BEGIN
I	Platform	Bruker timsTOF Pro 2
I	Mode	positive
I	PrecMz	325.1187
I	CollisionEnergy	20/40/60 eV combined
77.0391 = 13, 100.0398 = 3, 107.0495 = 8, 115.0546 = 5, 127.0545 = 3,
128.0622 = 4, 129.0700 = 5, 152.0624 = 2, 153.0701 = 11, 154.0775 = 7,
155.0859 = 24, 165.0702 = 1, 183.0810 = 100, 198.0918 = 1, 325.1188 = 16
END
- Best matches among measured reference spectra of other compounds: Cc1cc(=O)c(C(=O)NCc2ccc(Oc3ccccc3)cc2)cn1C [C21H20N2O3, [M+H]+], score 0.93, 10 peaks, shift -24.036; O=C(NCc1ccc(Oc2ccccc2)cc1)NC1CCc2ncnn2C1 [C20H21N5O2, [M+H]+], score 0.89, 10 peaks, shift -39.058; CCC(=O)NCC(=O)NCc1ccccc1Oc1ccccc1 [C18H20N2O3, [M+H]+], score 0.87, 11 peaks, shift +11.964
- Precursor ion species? [M+H]+
- Neutral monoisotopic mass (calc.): 324.1110
- Molecular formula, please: C18H16N2O4
- Annotate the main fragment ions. 183.0810 C13H11O+; 155.0859 C12H11+; 154.0775 C12H10+; 153.0701 C12H9+; 107.0495 C7H7O+; 77.0391 C6H5+
- If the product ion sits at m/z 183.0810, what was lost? C5H6N2O3
- Marker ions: 107.0495 = hydroxybenzyl, 77.0391 = phenyl
- What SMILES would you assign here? Cn1oc(C(=O)NCc2ccc(Oc3ccccc3)cc2)cc1=O
- Exam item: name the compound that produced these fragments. 2-methyl-3-oxo-N-[(4-phenoxyphenyl)methyl]-2,3-dihydro-1,2-oxazole-5-carboxamide
